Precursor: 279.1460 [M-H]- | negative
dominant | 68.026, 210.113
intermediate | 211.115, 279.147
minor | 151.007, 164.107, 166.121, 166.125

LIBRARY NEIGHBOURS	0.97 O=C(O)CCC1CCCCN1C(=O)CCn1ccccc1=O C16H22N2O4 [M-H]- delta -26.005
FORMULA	C13H20N4O3
FRAGMENTS	210.113 C11H16NO3-; 68.026 C2H2N3-
GROUPS	carboxylic acid; amide; piperidine
NAME	3-{1-[3-(1H-1,2,4-triazol-1-yl)propanoyl]piperidin-3-yl}propanoic acid
SMILES	O=C(O)CCC1CCCN(C(=O)CCn2cncn2)C1
INSTRUMENT	Bruker timsTOF Pro 2
COLLISION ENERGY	stepped 20/40/60 eV
CCS	163.9
